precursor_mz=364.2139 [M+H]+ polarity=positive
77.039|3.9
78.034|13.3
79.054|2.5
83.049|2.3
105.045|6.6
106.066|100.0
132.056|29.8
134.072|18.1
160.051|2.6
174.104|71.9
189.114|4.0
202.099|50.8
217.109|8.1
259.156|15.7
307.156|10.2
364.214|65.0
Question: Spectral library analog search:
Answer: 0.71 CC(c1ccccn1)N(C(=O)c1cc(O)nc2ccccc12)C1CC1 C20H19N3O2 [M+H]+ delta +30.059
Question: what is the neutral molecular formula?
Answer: C21H25N5O
Question: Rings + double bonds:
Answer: 12
Question: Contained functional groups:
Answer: amide; pyridine; pyrazole
Question: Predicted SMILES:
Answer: C(=O)(c1cc(C)nc2c1cnn2C(C)C)N(C1CC1)C(C)c1ccccn1
Question: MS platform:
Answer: Bruker timsTOF Pro 2
Question: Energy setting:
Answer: stepped 20/40/60 eV
Question: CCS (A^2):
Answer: 194.6
